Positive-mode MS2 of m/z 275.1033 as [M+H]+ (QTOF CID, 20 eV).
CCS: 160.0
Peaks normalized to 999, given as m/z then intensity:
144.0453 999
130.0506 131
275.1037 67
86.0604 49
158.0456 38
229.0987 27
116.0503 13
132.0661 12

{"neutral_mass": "274.0954", "precursor_ion": "C14H15N2O4+", "fragments": "158.0456 C6H8NO4+, 144.0453 C9H6NO+, 130.0506 C5H8NO3+, 86.0604 C4H8NO+", "formula": "C14H14N2O4", "rdbe": "9", "groups": "carboxylic acid, amide, benzene ring, indole, morpholine", "smiles": "c1ccc2[nH]c(C(=O)N3CCOC(C(=O)O)C3)cc2c1", "name": "4-(1H-indole-2-carbonyl)morpholine-2-carboxylic acid"}
